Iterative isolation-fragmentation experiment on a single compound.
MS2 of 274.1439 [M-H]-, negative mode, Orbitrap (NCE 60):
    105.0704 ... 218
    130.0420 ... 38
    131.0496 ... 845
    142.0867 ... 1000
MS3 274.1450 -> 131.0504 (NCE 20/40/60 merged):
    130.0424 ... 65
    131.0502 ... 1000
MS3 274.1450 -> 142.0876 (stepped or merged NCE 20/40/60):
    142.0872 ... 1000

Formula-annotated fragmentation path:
C16H20NO3- -(C7H13NO2)-> C9H7O-
C16H20NO3- -(C9H8O)-> C7H12NO2-
Which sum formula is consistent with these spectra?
C16H21NO3
Assigned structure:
Cc1ccccc1CC(=O)N1CCC(CC(=O)O)CC1
